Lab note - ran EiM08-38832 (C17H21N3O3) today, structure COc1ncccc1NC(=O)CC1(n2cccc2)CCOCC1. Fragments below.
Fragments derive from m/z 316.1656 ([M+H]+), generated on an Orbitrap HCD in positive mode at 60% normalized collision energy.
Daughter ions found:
111.0551	999
82.0649	512
151.0500	191
134.0963	190
208.0166	128
79.0541	116
125.0708	106
69.0697	105
